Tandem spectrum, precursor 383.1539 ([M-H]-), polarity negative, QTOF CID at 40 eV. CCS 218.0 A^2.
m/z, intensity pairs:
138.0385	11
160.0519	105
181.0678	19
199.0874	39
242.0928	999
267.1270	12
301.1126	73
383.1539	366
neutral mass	384.1620
precursor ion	C20H23N4O2S-
fragments	301.1126 C15H17N4OS-; 199.0874 C12H11N2O-
formula	C20H24N4O2S
rdbe	11
groups	amide; secondary amine; benzene ring; piperidine; thiazole
smiles	CC1CC1C(=O)Nc1cccc(C(=O)Nc2ncc(C3CCNCC3)s2)c1
